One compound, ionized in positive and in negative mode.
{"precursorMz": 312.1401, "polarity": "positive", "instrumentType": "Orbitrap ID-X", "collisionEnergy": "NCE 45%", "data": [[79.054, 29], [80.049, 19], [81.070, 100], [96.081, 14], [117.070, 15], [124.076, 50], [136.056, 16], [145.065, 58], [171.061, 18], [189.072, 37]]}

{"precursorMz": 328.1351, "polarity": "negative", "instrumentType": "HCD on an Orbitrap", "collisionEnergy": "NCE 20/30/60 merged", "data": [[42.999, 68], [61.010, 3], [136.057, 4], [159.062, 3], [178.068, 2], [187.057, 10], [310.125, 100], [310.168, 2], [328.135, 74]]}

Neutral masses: 329.1434 from 312.1401 as [M+H-H2O]+, 329.1424 from 328.1351 as [M-H]-.
Which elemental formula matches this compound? C17H20BNO5. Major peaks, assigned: from the [M+H-H2O]+ precursor, 189.072 C10H10BO3+, 145.065 C10H9O+, 124.076 C7H10NO+, 81.070 C6H9+, 79.054 C6H7+. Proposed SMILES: O=C(NC(Cc1coc2ccccc12)B(O)O)C1CC2CCC1O2.
